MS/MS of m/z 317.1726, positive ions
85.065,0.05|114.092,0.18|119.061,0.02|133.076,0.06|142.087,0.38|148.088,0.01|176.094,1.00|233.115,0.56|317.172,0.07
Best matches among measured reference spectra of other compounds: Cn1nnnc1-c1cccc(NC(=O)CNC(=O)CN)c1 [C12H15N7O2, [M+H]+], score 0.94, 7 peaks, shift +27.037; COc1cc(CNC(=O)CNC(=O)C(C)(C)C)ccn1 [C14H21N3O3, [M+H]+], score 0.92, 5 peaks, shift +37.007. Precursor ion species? [M+H]+. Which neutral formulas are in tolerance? C15H20N6O2 (+1.7 ppm), C11H25FN2O7 (+2.4 ppm), C14H24F4O3 (-2.6 ppm), C15H28N2OS2 (+3.2 ppm), C14H25ClN4O2 (-4.0 ppm); 32 CHNOPSFCl formulas within 10 ppm. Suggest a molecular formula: C15H20N6O2. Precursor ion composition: C15H21N6O2+. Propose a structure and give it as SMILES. Cn1nnnc1-c1cccc(NC(=O)CNC(=O)C(C)(C)C)c1. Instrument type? Bruker timsTOF Pro 2. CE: 20 eV. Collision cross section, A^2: 172.7.
